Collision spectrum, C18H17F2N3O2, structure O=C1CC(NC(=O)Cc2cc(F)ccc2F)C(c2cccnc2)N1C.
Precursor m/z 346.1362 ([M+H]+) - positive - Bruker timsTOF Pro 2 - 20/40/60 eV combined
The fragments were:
[80.051, 38], [91.055, 46], [116.051, 37], [117.058, 60], [118.066, 144], [127.036, 122] (C7H5F2+), [131.062, 34], [132.070, 64], [133.077, 38], [135.093, 46], [146.072, 35] (C8H8N3+), [147.093, 122], [161.072, 52], [175.088, 936], [192.114, 75], [346.137, 999] (C18H18F2N3O2+)
